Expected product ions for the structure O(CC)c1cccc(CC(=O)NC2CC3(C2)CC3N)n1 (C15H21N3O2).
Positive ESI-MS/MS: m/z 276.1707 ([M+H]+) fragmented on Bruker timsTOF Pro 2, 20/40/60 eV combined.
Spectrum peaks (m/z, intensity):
136.0766 [999] C8H10NO+ / 164.0715 [976] C9H10NO2+ / 80.0496 [536] C5H6N+ / 96.0816 [454] C6H10N+ / 276.1709 [336] C15H22N3O2+ / 108.0451 [286] C6H6NO+ / 113.1079 [266] C6H13N2+ / 84.0809 [179] C5H10N+ / 81.0338 [134] C5H5O+ / 181.0990 [113] C9H13N2O2+ / 136.0398 [110] C7H6NO2+ / 77.0391 [106] C6H5+
Ion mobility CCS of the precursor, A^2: 171.1
